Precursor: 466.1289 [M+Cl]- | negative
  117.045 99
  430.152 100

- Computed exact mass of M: 431.1594
- Empirical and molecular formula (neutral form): C23H21N5O4
- 2D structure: COc1ccccc1C=NNC(=O)c1cccc(C(=O)NN=Cc2ccccc2OC)n1
- Instrument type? Orbitrap ID-X
- Energy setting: NCE 15/20/60 merged
